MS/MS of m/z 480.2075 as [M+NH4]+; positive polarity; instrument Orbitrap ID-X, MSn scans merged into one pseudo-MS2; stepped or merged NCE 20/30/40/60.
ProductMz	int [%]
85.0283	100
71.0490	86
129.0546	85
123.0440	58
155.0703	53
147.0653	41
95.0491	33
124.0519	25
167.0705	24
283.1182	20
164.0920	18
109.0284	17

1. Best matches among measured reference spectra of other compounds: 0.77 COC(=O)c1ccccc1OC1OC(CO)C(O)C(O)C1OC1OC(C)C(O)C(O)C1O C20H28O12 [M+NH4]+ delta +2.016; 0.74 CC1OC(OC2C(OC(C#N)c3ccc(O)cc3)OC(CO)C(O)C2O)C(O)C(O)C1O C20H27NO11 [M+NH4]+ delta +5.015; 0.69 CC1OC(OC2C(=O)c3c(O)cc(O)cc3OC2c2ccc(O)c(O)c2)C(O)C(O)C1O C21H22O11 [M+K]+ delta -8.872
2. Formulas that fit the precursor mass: C20H30O12 (-0.1 ppm), C16H30Cl2F6N4 (-3.2 ppm), C11H28F5N8O2PS (+5.0 ppm); 128 CHNOPSFCl formulas within 5 ppm
3. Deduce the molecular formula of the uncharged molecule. C20H30O12
4. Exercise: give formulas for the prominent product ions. 129.0546 C6H9O3+, 85.0283 C4H5O2+, 71.0490 C4H7O+
5. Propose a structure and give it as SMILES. COc1ccc(OC2OC(COC3OC(C)C(O)C(O)C3O)C(O)C(O)C2O)cc1OC
